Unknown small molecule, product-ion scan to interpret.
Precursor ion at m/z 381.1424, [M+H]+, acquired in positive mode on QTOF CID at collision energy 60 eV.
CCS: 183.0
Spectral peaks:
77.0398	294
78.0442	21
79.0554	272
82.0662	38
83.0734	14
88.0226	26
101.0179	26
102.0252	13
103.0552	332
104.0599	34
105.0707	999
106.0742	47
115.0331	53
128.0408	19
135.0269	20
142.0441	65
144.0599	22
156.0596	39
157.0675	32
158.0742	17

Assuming [M+H]+, what neutral mass results? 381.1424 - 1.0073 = 380.1351 Da.
Taking C17H24N4O2S2 from the 127 candidates at 10 ppm (+2.8 ppm error, RDBE 8).
Peak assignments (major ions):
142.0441 C5H8N3S+, loss of C12H17NO2S
105.0707 C8H9+, loss of C9H16N4O2S2
103.0552 C8H7+, loss of C9H18N4O2S2
79.0554 C6H7+, loss of C11H18N4O2S2
77.0398 C6H5+, loss of C11H20N4O2S2; phenyl
Proposed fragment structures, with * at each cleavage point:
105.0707 *CCc1ccccc1
103.0552 *CCc1ccccc1
79.0554 *c1ccccc1
77.0398 *c1ccccc1
Match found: C17H24N4O2S2 / CCc1nsc(N2CCCN(S(=O)(=O)CCc3ccccc3)CC2)n1
